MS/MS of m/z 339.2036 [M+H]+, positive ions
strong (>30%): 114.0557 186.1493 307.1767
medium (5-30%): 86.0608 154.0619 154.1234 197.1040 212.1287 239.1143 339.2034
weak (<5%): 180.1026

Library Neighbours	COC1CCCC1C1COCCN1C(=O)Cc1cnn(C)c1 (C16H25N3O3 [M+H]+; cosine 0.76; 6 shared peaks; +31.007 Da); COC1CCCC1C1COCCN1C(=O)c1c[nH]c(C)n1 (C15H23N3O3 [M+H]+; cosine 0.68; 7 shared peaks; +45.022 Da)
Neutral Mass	338.1954
Candidate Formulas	C16H32ClFN2S (+1.3 ppm), C16H26N4O4 (+2.7 ppm), C14H28F2N4OS (+3.4 ppm), C15H30O8 (+6.7 ppm), C16H29ClF2N2O (+7.9 ppm); 27 CHNOPSFCl formulas within 10 ppm
Formula	C16H26N4O4
Precursor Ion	C16H27N4O4+
Fragments	307.1767 C15H23N4O3+, 186.1493 C10H20NO2+, 114.0557 C5H8NO2+
Smiles	COc1nn(C)cc1NC(=O)N1CCOCC1C1CCCC1OC
Name	N-(3-methoxy-1-methyl-1H-pyrazol-4-yl)-3-(2-methoxycyclopentyl)morpholine-4-carboxamide
Instrument	Bruker timsTOF Pro 2
Collision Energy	20 eV
Ccs	178.1
